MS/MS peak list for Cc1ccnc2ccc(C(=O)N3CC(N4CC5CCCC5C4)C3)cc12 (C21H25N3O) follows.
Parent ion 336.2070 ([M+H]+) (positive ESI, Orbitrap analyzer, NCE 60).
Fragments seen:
67.0539 (48)
70.0647 (54)
81.0694 (73)
84.0803 (92)
93.0694 (52)
115.0536 (74)
124.1116 (130)
142.0647 (475)
150.1272 (677)
166.1465 (80)
170.0597 (1000)
